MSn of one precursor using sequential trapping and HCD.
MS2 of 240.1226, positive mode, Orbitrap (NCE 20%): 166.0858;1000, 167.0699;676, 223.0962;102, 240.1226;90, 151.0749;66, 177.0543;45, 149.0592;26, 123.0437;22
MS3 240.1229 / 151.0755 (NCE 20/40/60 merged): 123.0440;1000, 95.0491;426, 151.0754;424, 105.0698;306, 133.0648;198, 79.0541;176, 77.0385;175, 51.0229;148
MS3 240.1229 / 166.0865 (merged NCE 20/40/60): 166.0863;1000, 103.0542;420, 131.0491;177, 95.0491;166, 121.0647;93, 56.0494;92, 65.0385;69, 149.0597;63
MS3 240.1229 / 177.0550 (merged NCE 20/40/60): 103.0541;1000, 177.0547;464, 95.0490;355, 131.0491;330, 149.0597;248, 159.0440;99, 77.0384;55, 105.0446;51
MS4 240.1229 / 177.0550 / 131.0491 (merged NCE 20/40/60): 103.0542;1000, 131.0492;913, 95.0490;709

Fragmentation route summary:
C12H18NO4+, minus C3H7NO2 gives C9H11O2+
C12H18NO4+, minus C3H6O2 gives C9H12NO2+
C12H18NO4+, minus C2H9NO gives C10H9O3+, minus CH2O2 gives C9H7O+
1. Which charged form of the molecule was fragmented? [M+H]+
2. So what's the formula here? C12H17NO4
3. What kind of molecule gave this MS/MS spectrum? Benzenoids > Benzene and substituted derivatives > Phenethylamines
4. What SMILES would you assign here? CCOC(=O)C(C)(N)Cc1ccc(O)c(O)c1
5. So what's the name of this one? Methyldopate
